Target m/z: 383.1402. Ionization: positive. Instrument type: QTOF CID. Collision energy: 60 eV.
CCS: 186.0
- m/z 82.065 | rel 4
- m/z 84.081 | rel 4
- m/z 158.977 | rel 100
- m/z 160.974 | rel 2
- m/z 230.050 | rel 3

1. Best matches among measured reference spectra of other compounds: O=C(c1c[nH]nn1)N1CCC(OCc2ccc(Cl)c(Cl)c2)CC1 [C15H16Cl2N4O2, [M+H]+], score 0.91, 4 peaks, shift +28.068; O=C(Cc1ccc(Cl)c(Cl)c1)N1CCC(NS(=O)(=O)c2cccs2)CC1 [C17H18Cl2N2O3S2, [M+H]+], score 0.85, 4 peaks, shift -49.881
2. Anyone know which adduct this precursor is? [M+H]+
3. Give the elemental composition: C18H24Cl2N4O
4. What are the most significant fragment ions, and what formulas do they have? 158.977 C7H5Cl2+; 84.081 C5H10N+; 82.065 C5H8N+
5. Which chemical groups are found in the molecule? tertiary amine, benzene ring, aryl chloride
6. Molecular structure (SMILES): Cc1nc(CN2CCCN(CCCc3c(Cl)cccc3Cl)CC2)no1
